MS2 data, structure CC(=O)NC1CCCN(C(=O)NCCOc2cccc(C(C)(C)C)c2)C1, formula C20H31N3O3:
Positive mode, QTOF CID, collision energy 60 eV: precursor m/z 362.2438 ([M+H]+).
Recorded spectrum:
Mass	relative abundance	annotation
84.081	100	C5H10N+
127.087	27	C6H11N2O+
126.092	17	C7H12NO+
82.066	9	C5H8N+
169.098	6	C8H13N2O2+
100.076	6	C5H10NO+
153.102	4	C8H13N2O+
110.060	3	C6H8NO+
67.055	2	C5H7+
84.045	2	C4H6NO+
Ion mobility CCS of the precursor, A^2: 195.1
